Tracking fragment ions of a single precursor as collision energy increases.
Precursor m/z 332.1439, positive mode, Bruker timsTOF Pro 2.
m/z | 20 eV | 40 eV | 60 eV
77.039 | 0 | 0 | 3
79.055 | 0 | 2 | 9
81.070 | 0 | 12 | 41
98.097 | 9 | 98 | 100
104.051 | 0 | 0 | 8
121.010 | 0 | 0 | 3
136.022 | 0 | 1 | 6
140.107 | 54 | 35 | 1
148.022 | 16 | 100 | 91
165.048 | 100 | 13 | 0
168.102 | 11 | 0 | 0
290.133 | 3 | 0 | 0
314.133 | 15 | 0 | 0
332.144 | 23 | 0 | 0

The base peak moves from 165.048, C8H9N2S+, at the lowest energy to 98.097, C6H12N+, at the highest.
Which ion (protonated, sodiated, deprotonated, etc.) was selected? [M+H]+. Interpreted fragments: 314.133 C17H20N3OS+, 168.102 C9H14NO2+, 165.048 C8H9N2S+, 148.022 C8H6NS+, 140.107 C8H14NO+, 98.097 C6H12N+, 81.070 C6H9+. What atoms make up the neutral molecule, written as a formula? C17H21N3O2S. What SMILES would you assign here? CC(=O)NC(C(=O)NCc1nc2ccccc2s1)C1CCCC1.
